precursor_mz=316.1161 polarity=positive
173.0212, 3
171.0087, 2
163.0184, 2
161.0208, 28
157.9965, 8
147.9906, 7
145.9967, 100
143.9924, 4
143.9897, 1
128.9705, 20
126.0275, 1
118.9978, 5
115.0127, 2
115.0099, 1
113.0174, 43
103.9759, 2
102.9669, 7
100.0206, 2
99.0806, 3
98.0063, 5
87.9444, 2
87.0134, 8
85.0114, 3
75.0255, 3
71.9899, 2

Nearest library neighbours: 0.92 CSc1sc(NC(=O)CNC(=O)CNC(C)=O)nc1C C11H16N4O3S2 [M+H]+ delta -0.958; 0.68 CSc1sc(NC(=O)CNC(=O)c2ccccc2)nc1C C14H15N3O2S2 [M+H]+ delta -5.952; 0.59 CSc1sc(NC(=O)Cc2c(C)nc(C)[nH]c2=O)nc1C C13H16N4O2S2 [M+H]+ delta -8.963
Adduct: [M+H]+
Which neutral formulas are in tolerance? C13H18F5NS (+2.6 ppm), C13H21N3O2S2 (+4.1 ppm), C15H19F2NO2S (-5.2 ppm), C21H14FNO (+9.1 ppm); 49 CHNOPSFCl formulas within 10 ppm
Elemental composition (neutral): C13H21N3O2S2
Key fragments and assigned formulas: 173.0212 C6H9N2S2+; 161.0208 C5H9N2S2+; 157.9965 C5H6N2S2+; 145.9967 C4H6N2S2+; 143.9924 C5H6NS2+; 128.9705 C4H3NS2+; 113.0174 C4H5N2S+; 98.0063 C4H4NS+
In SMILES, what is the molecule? CSc1sc(NC(=O)CNC(=O)CC(C)(C)C)nc1C
Instrument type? Bruker timsTOF Pro 2
Collision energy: 60 eV
CCS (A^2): 176.5
